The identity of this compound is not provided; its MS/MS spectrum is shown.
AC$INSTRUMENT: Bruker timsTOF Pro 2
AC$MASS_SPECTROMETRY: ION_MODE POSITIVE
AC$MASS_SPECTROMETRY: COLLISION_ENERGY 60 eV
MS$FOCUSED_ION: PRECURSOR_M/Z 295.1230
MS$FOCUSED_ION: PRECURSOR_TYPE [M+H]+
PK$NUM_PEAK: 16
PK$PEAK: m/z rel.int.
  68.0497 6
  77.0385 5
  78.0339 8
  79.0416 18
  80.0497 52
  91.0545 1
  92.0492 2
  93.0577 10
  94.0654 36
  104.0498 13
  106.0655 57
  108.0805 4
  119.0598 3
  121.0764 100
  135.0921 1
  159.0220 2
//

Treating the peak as [M+H]+ leaves a neutral of 295.1230 - 1.0073 = 294.1157 Da.
Accurate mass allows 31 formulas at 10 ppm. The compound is C13H18N4O2S (+2.3 ppm, 7 rings plus double bonds).
Key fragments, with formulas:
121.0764 C7H9N2+, loss of C6H10N2O2S
106.0655 C7H8N+, loss of C6H11N3O2S
94.0654 C6H8N+, loss of C7H11N3O2S
80.0497 C5H6N+, loss of C8H13N3O2S
79.0416 C5H5N+, loss of C8H14N3O2S
Confirmed: CCn1cc(S(=O)(=O)N(C)C(C)c2cccnc2)cn1 (C13H18N4O2S).
